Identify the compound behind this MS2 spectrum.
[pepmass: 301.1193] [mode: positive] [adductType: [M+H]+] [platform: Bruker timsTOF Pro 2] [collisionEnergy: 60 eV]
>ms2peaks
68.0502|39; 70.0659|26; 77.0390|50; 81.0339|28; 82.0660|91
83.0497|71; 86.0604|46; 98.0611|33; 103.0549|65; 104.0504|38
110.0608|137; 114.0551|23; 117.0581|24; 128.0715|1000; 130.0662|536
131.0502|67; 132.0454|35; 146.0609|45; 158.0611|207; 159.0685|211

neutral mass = 300.1110
precursor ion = C16H17N2O4+
fragments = 159.0685 C10H9NO+, 158.0611 C10H8NO+, 130.0662 C9H8N+, 128.0715 C6H10NO2+, 110.0608 C6H8NO+
diagnostic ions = 77.0390 = phenyl
formula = C16H16N2O4
rdbe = 10
groups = carboxylic acid, amide, benzene ring, pyridine, pyrrolidine
smiles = O=C(O)C1CCN(C(=O)Cn2ccc(=O)c3ccccc32)C1
